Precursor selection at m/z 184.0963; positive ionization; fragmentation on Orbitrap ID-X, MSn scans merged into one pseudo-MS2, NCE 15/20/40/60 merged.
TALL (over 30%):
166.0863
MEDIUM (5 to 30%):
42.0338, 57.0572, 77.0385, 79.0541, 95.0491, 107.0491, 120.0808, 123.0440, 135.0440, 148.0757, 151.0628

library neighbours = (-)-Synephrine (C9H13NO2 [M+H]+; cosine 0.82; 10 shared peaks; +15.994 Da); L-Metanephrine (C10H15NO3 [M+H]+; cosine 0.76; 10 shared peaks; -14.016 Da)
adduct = [M+H]+
candidate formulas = C7H15F2NS (-1.7 ppm), C4H14ClN5O (+1.8 ppm), C9H13NO3 (-2.8 ppm)
formula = C9H13NO3
precursor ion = C9H14NO3+
fragments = 166.0863 C9H12NO2+; 151.0628 C8H9NO2+; 135.0440 C8H7O2+; 123.0440 C7H7O2+; 107.0491 C7H7O+; 77.0385 C6H5+; 57.0572 C3H7N+; 42.0338 C2H4N+
class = Phenols
np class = Alkaloids / Tyrosine alkaloids
name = DL-Adrenaline
smiles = CNCC(O)c1ccc(O)c(O)c1
